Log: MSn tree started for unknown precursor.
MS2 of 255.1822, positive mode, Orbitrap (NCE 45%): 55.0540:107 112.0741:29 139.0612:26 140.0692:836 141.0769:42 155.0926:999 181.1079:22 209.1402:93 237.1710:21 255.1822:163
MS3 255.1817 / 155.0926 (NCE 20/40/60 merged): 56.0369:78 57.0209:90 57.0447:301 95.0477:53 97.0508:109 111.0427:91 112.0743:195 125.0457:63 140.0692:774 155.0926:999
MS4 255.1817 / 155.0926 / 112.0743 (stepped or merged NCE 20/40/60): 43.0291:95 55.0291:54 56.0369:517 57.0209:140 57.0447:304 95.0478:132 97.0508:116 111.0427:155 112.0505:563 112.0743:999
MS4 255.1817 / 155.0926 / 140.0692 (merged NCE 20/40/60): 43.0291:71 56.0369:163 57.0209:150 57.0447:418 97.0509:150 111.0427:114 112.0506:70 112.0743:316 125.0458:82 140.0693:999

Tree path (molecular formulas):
C12H23N4O2+, minus C6H12O gives C6H11N4O+, minus C2H3O gives C4H8N4+
C12H23N4O2+, minus C6H12O gives C6H11N4O+, minus CH3 gives C5H8N4O+
adduct	[M+H]+
formula	C12H22N4O2
name	Interferon receptor agonist
smiles	CCCCC(CO)Nc1nc(NC)ncc1OC
